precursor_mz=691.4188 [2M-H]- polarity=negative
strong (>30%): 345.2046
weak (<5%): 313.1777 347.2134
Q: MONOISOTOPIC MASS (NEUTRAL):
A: 346.2117
Q: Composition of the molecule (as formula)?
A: C17H26N6O2
Q: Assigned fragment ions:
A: 345.2046 C17H25N6O2-
Q: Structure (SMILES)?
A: Cc1cc(C(=O)N2CC(OC)CC2c2ncn[nH]2)n(C(CC)CC)n1
Q: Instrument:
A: Bruker timsTOF Pro 2
Q: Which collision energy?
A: 20 eV
